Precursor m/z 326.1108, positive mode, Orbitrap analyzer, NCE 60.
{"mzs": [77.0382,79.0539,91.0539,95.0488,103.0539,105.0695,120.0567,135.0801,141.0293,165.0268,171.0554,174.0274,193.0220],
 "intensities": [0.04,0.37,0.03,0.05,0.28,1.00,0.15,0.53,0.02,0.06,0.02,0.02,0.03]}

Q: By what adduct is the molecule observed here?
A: [M+H]+
Q: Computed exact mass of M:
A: 325.1038
Q: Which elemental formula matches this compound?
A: C15H14F3N3O2
Q: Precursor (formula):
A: C15H15F3N3O2+
Q: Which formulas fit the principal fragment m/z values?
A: 135.0801 C9H11O+; 105.0695 C8H9+; 103.0539 C8H7+; 95.0488 C6H7O+; 79.0539 C6H7+; 77.0382 C6H5+
Q: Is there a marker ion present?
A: 91.0539 = benzyl/tropylium; 77.0382 = phenyl
Q: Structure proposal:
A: COc1cccc(CCNC(=O)c2nccc(C(F)(F)F)n2)c1
